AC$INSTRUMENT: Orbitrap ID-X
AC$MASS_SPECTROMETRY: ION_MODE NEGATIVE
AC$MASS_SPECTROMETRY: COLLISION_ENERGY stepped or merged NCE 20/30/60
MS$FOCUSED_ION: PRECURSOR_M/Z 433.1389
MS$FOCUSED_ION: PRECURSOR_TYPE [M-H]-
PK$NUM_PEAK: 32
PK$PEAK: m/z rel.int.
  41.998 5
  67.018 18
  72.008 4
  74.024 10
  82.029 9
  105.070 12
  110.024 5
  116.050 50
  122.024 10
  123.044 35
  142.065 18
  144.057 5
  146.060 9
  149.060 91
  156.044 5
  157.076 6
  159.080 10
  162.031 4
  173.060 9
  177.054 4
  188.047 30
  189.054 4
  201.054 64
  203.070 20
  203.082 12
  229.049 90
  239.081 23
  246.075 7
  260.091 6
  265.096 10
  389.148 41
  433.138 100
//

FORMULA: C24H22N2O6
SMILES: Cc1cc(O)c2c(C)c(CC(=O)NC(Cc3c[nH]c4ccccc34)C(=O)O)c(=O)oc2c1
NAME: (2S)-2-[2-(5-hydroxy-4,7-dimethyl-2-oxo-2H-chromen-3-yl)acetamido]-3-(1H-indol-3-yl)propanoic acid
